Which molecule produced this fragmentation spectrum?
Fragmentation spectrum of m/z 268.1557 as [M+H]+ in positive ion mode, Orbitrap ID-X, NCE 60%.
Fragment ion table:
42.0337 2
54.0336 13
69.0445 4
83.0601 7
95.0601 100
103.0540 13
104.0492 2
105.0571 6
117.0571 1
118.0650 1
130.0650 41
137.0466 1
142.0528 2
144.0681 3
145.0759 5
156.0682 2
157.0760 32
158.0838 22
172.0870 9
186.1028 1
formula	C15H17N5
smiles	Cn1ccnc1CNCc1ccc(-n2ccnc2)cc1
